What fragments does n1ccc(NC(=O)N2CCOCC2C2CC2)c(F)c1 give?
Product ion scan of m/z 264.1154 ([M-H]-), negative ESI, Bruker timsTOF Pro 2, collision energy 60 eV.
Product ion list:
65.0131:6[C3HN2-] 89.0143:7[C5HN2-] 91.0294:30[C5H3N2-] 111.0356:100[C5H4FN2-] 124.0771:9[C7H10NO-] 137.0159:8[C6H2FN2O-]
